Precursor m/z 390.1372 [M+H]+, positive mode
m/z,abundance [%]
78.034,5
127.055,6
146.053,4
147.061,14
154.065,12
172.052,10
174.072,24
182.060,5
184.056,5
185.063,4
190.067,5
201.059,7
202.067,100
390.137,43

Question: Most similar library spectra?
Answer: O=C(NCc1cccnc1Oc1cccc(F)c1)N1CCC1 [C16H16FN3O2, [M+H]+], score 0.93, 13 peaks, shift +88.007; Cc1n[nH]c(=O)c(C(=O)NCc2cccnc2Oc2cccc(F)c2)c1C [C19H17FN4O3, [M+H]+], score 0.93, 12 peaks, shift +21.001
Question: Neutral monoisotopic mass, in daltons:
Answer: 389.1288
Question: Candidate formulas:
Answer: C21H16FN5O2 (+2.9 ppm), C14H26Cl2FN3O4 (+3.8 ppm), C12H19F4N5O5 (-5.9 ppm); 116 CHNOPSFCl formulas within 10 ppm
Question: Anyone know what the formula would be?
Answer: C21H16FN5O2
Question: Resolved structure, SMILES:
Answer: O=C(NCc1cccnc1Oc1cccc(F)c1)c1cnn(-c2ccccc2)n1
Question: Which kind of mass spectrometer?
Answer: Bruker timsTOF Pro 2
Question: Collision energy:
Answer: 20/40/60 eV combined
Question: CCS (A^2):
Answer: 199.7
